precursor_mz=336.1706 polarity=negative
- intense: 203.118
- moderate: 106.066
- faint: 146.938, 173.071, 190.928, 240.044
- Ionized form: [M-H]-
- Formulas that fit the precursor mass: C17H27ClF3N (-1.6 ppm), C20H23N3O2 (-3.4 ppm), C11H25FN7O2P (-3.7 ppm); 15 CHNOPSFCl formulas within 5 ppm
- Anyone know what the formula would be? C20H23N3O2
- Write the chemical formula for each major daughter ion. 203.118 C12H15N2O-; 106.066 C7H8N-
- Identify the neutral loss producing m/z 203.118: C8H7NO
- Which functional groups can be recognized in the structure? amide; urea; benzene ring
- Connectivity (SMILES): CCC(=O)N1CCCc2ccc(NC(=O)Nc3cccc(C)c3)cc21
- MS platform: Orbitrap ID-X
- Energy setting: NCE 20
